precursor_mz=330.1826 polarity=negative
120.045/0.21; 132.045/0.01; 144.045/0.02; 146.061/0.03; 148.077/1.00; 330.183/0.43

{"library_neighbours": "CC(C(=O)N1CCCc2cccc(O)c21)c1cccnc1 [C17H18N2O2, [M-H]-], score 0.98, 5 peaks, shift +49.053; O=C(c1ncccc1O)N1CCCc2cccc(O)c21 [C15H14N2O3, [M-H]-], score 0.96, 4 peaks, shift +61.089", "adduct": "[M-H]-", "neutral_mass": "331.1896", "formula": "C18H25N3O3", "rdbe": "8", "groups": "amide; phenol; urea; benzene ring; piperidine", "smiles": "CN(C)C(=O)N1CCC(C(=O)N2CCCc3cccc(O)c32)CC1", "instrument": "Bruker timsTOF Pro 2", "collision_energy": "stepped 20/40/60 eV", "ccs": "185.5"}
